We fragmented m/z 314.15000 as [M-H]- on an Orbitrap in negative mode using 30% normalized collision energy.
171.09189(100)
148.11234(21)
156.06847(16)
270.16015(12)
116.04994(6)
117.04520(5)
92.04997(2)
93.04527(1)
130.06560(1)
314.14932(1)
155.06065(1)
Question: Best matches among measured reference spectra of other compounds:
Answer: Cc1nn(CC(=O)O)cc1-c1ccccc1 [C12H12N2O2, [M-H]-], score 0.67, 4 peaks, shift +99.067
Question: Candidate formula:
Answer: C17H21N3O3
Question: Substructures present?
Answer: amide; piperidine; furan
Question: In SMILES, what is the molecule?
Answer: c1c(C)oc(C)c1C(=O)N1CCCC(Oc2ccc(C)nn2)C1
